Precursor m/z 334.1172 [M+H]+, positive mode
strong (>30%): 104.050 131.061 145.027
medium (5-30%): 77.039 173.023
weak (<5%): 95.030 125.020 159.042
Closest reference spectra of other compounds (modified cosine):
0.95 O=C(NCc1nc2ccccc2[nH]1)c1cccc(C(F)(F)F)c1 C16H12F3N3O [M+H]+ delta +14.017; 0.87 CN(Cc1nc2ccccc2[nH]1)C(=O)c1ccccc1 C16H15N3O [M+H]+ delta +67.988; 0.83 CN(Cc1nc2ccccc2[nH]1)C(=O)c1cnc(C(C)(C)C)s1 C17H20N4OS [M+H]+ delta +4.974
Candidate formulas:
C17H14F3N3O (+3.1 ppm), C9H24N3O6PS (-7.3 ppm), C16H22ClF2NS (-9.1 ppm); 67 CHNOPSFCl formulas within 10 ppm
Formula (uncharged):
C17H14F3N3O
Formula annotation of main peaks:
145.027 C7H4F3+; 131.061 C8H7N2+; 104.050 C7H6N+
Key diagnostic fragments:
77.039 = phenyl
Structural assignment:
CN(Cc1nc2ccccc2[nH]1)C(=O)c1ccc(C(F)(F)F)cc1
Instrument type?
Bruker timsTOF Pro 2
Energy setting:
60 eV
Collision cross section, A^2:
179.6
